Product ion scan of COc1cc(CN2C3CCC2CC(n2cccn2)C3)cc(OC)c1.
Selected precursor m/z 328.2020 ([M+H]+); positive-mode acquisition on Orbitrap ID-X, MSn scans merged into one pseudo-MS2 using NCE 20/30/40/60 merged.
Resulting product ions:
Tall [over 30%]: 65.038 [C5H5+]	78.046 [C6H6+]	91.054 [C7H7+]	151.075 [C9H11O2+]	260.164 [C16H22NO2+]	328.202 [C19H26N3O2+] | Medium [5 to 30%]: 77.038 [C6H5+]	95.049 [C6H7O+]
